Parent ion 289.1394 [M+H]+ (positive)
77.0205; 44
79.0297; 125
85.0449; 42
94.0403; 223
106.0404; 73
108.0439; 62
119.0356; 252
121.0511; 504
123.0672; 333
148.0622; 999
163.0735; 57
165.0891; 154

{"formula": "C11H15F3N6", "fragments": "148.0622 C6H6N5+; 119.0356 C5H3N4+; 85.0449 C5H6F+; 77.0205 C3H3F2+", "smiles": "CCC(CC(F)(F)F)Nc1nc(N)c2cnn(C)c2n1", "instrument": "Bruker timsTOF Pro 2", "collision_energy": "60 eV", "ccs": "161.2"}
